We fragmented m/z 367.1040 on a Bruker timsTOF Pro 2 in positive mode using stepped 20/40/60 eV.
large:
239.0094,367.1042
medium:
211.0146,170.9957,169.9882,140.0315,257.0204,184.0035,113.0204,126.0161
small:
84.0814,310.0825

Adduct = [M+H]+
Neutral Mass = 366.0962
Candidate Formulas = C16H16F2N4O2S (+1.4 ppm), C9H20ClFN4O8 (+3.7 ppm), C19H15FN4OS (+4.5 ppm), C22H14N4S (+7.7 ppm); 140 CHNOPSFCl formulas within 10 ppm
Formula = C16H16F2N4O2S
Fragments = 239.0094 C10H5F2N2OS+, 211.0146 C9H5F2N2S+, 113.0204 C6H3F2+
Rdbe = 10
Smiles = Fc1cc(F)cc(Nc2nc(C(=O)N(CC)C3CCNC3=O)cs2)c1
